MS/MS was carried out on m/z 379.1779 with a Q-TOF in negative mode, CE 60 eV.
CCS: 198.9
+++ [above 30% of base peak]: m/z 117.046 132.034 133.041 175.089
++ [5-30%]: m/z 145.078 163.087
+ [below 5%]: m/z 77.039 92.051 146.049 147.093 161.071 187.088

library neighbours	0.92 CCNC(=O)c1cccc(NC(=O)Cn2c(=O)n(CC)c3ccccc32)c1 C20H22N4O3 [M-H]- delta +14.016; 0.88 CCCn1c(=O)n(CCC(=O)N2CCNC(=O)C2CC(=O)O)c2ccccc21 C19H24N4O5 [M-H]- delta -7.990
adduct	[M-H]-
formula	C21H24N4O3
rdbe	12
groups	amide, benzene ring, imidazole
smiles	CCCn1c(=O)n(CC(=O)Nc2cccc(C(=O)N(C)C)c2)c2ccccc21
